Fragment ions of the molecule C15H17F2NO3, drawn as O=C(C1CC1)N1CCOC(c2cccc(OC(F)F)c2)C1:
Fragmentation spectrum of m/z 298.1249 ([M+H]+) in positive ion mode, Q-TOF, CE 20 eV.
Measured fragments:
	[69.0344,8] C4H5O+
	[72.0454,2] C3H6NO+
	[86.0607,3] C4H8NO+
	[113.0603,25] C6H9O2+
	[145.0652,4] C10H9O+
	[162.0917,3] C10H12NO+
	[184.1130,4] C10H15FNO+
	[190.0866,5] C11H12NO2+
	[212.0890,10] C11H12F2NO+
	[230.1017,100] C11H14F2NO2+
	[278.1198,6] C15H17FNO3+
	[280.1146,2] C15H16F2NO2+
	[298.1257,52] C15H18F2NO3+
CCS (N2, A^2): 165.5
